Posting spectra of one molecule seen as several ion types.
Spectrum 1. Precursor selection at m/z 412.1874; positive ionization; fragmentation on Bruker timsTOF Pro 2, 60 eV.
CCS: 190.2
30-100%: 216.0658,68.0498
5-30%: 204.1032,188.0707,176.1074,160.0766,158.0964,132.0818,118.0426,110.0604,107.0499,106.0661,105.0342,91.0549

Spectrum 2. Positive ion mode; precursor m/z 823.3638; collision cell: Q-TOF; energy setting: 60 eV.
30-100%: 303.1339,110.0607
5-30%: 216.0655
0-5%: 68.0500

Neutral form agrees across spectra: 411.1801 from 412.1874 as [M+H]+, 411.1783 from 823.3638 as [2M+H]+.
formula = C22H25N3O5
fragments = from the [2M+H]+ precursor, 303.1339 C16H19N2O4+; 216.0655 C12H10NO3+; 110.0607 C6H8NO+; 68.0500 C4H6N+
smiles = Cc1noc(C)c1COC1CCN(C(=O)c2ccc(CN3C(=O)CCC3=O)cc2)C1
